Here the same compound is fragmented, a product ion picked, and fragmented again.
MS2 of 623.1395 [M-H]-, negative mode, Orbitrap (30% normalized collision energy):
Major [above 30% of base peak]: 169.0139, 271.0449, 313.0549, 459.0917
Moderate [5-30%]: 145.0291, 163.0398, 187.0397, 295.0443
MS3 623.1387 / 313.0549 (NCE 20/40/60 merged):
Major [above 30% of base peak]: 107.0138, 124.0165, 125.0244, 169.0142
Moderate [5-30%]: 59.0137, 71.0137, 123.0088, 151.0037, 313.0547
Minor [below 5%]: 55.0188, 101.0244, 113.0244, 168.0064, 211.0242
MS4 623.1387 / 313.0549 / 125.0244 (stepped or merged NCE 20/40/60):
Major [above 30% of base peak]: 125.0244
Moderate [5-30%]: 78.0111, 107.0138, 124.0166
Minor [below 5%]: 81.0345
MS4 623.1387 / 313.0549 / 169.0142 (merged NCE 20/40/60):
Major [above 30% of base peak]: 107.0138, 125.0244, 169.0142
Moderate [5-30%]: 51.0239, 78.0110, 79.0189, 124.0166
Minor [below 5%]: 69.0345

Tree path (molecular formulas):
C31H27O14-, minus C18H14O5 gives C13H13O9-, minus C7H8O6 gives C6H5O3-
C31H27O14-, minus C18H14O5 gives C13H13O9-, minus C6H8O4 gives C7H5O5-
Composition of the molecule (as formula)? C31H28O14. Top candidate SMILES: O=C(C=Cc1ccc(O)cc1)OCC1OC(OC(=O)c2cc(O)c(O)c(O)c2)C(OC(=O)C=Cc2ccc(O)cc2)C(O)C1O.
